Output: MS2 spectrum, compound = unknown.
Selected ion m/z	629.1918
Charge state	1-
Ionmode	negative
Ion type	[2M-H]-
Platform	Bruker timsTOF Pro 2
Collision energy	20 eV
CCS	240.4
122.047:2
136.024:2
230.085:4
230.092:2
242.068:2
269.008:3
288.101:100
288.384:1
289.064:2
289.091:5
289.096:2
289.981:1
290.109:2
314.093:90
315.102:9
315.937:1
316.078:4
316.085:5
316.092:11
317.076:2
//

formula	C13H18ClN3O4
smiles	Cn1ncc(Cl)c1C(=O)N(CCC(=O)O)CC1CCCO1
